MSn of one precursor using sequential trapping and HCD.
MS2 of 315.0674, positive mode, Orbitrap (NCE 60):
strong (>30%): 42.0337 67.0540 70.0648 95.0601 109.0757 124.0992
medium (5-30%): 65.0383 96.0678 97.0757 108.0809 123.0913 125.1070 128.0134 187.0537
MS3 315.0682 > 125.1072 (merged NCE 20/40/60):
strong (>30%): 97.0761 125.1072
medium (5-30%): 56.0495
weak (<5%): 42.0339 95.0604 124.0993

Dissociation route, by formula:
C12H16ClN4O2S+ -(C5H3ClN2O2S)-> C7H13N2+
ADDUCT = [M+H]+
FORMULA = C12H15ClN4O2S
SMILES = c1(C)c(S(=O)(=O)Nc2ncccc2Cl)c(C)nn1CC
NAME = N-(3-chloropyridin-2-yl)-1-ethyl-3,5-dimethyl-1H-pyrazole-4-sulfonamide
